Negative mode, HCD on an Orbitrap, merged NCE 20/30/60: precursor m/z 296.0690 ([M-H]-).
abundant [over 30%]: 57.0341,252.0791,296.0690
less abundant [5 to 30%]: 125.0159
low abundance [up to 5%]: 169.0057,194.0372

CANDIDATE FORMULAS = C14H16ClNO4 (-1.7 ppm), C8H17ClN5O3P (+1.8 ppm), C15H17ClFNS (+2.9 ppm), C10H17FNO6P (-5.0 ppm); 25 CHNOPSFCl formulas within 5 ppm
FORMULA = C14H16ClNO4
FRAGMENTS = 252.0791 C13H15ClNO2-, 125.0159 C7H6Cl-, 57.0341 C3H5O-
GROUPS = carboxylic acid; amide; benzene ring; morpholine; aryl chloride
SMILES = Cc1cccc(C(=O)N2CCOCC2CC(=O)O)c1Cl
